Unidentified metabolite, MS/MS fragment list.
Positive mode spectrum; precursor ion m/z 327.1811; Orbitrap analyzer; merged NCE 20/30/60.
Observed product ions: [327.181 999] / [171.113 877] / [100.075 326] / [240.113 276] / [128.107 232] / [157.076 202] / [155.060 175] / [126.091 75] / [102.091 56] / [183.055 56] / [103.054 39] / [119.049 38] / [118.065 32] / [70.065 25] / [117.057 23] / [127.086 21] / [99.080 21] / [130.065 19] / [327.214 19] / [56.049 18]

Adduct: [M+H]+
Formula: C18H22N4O2
Smiles: o1c(-c2ccc(C)cc2)nc(C#N)c1NCCCN1CCOCC1
